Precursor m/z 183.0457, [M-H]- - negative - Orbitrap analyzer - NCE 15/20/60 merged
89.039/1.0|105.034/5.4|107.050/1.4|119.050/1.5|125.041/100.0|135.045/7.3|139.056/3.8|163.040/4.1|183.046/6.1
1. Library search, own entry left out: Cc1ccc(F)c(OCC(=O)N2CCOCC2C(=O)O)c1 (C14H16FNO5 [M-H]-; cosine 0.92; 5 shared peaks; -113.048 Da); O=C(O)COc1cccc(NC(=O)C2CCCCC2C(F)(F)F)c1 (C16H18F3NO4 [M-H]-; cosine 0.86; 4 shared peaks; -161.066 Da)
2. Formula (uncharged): C9H9FO3
3. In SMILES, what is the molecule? Cc1ccc(F)c(OCC(=O)O)c1
4. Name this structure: 2-(2-fluoro-5-methylphenoxy)acetic acid
